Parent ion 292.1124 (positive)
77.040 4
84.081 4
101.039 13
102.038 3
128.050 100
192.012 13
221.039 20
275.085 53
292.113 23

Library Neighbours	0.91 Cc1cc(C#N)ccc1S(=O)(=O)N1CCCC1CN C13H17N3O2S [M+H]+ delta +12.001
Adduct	[M+H]+
Neutral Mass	291.1041
Candidate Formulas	C6H19ClFN7OS (+2.4 ppm), C13H22ClNO2S (-2.9 ppm), C14H17N3O2S (+3.4 ppm), C13H19ClFNO3 (+4.7 ppm), C7H17F3N5O2P (-7.1 ppm); 36 CHNOPSFCl formulas within 10 ppm
Formula	C14H17N3O2S
Neutral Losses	H3N (ammonia) to 275.085
Diagnostic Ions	77.040 = phenyl
Smiles	NCC1CCCN1S(=O)(=O)c1cccc2ncccc12
Instrument	Bruker timsTOF Pro 2
Collision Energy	20/40/60 eV combined
